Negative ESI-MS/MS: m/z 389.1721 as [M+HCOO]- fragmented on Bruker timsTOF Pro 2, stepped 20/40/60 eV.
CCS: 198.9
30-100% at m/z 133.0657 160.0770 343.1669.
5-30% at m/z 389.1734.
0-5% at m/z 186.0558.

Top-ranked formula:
C19H24N2O4
Q: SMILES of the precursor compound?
Cc1c(CNC(=O)NC2CCOC3(CCOC3)C2)oc2ccccc12
